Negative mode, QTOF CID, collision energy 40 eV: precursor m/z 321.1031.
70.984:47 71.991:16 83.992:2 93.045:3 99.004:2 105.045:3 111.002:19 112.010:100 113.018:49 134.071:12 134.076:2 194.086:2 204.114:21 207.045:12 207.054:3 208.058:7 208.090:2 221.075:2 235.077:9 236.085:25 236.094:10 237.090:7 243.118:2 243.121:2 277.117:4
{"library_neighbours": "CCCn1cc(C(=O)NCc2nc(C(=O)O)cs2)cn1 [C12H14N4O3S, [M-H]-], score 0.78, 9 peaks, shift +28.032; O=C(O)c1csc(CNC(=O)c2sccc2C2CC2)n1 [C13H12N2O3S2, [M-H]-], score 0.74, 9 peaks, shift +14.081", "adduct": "[M-H]-", "neutral_mass": "322.1100", "formula": "C14H18N4O3S", "fragments": "134.071 C7H8N3-; 113.018 C4H5N2S-; 112.010 C4H4N2S-; 111.002 C4H3N2S-; 105.045 C6H5N2-", "smiles": "CC(C)c1nn(CC)cc1C(=O)NCc1nc(C(=O)O)cs1"}
